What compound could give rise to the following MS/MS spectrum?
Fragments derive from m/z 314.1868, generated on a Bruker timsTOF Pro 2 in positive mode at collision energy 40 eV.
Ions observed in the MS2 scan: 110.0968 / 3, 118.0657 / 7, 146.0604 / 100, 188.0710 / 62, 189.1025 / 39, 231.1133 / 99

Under [M+H]+, neutral M equals 314.1868 - 1.0073 = 313.1795 Da.
My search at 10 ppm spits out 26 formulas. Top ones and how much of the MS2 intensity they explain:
C9H25FN7O2P +1.2 ppm, 68%
C18H23N3O2 +1.6 ppm, 100%
C8H21F2N9O2 +2.9 ppm, 98%
C18H23N3O2 is favoured by the fragmentation data (+1.6 ppm; RDBE 9).
Subformula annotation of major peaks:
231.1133 C13H15N2O2+, loss of C5H9N
189.1025 C11H13N2O+, loss of C7H11NO
188.0710 C11H10NO2+, loss of C7H14N2
146.0604 C9H8NO+, loss of C9H16N2O
118.0657 C8H8N+, loss of C10H16N2O2
Rough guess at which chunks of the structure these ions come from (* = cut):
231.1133 *CCNC(=O)c1ccc2c(c1)CCN2C(C)=O
189.1025 *CCNC(=O)c1ccc2c(c1)CCN2*
188.0710 *C(=O)c1ccc2c(c1)CCN2C(C)=O
118.0657 *c1ccc2c(c1)CCN2*
Output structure c1(C(=O)NCCN2CC=CCC2)ccc2c(c1)CCN2C(C)=O, formula C18H23N3O2.
